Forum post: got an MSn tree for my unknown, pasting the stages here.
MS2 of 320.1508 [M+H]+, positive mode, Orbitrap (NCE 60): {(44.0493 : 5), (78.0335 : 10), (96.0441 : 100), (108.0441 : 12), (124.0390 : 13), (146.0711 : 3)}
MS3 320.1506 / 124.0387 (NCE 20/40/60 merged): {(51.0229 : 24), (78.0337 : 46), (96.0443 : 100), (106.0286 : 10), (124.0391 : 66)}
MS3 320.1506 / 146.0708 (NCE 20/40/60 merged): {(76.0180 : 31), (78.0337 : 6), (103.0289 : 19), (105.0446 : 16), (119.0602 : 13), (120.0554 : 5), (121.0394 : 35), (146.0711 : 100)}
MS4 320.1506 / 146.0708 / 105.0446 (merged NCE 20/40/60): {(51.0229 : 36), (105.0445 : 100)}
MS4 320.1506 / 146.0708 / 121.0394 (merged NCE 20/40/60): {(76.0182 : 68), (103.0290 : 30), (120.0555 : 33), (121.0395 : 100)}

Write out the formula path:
C18H18N5O+, minus C10H10N2O gives C8H8N3+, minus C2H3N gives C6H5N2+
FORMULA	C18H17N5O
SMILES	N#Cc1ccc(N2CC3CN(C(=O)c4ccccn4)CC3C2)nc1
